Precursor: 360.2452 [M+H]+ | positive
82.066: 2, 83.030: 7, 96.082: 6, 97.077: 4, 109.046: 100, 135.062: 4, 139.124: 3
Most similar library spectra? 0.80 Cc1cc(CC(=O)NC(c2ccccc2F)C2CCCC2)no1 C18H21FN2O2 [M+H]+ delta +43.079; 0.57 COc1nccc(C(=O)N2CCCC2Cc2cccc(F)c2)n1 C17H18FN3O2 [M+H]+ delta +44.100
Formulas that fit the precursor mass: C21H30FN3O (+1.8 ppm), C19H35FNO2P (-2.8 ppm), C11H28F3N9O (+2.9 ppm), C10H30FN9O4 (-7.1 ppm); 19 CHNOPSFCl formulas within 10 ppm
Anyone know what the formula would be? C21H30FN3O
What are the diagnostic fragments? 109.046 = fluorobenzyl
Structural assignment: O=C(CN1CCN(C2CC2)CC1)NC(c1ccc(F)cc1)C1CCCC1
MS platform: Bruker timsTOF Pro 2
Which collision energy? 60 eV
CCS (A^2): 191.2
